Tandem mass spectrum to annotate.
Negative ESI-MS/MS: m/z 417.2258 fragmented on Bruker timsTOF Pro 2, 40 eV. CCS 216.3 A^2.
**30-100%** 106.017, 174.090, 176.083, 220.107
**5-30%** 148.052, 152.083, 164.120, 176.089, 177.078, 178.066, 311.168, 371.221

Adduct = [M+HCOO]-
Neutral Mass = 372.2274
Precursor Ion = C20H29N6O4-
Fragments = 371.221 C19H27N6O2-, 220.107 C11H14N3O2-, 176.083 C9H10N3O-, 152.083 C7H10N3O-, 148.052 C7H6N3O-
Neutral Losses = CH2O2 (formic acid from the adduct) to 371.221
Formula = C19H28N6O2
Rdbe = 9
Groups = aniline nitrogen, urea, pyridine, pyrazole
Smiles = CC(C)n1cc(C2OCCC2NC(=O)NCc2cccnc2N(C)C)cn1
